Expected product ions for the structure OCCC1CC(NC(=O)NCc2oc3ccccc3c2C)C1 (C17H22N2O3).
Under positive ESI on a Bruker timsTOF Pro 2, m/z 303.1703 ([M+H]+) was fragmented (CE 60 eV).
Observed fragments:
moz = np.array([77.039, 91.055, 115.055, 117.070, 127.055, 144.058, 145.065])
y = np.array([2.6, 31.8, 62.3, 17.4, 22.6, 5.5, 100.0])
annotation = ["C6H5+", "C7H7+", "C9H7+", "C9H9+", "C10H7+", "C10H8O+", "C10H9O+"]
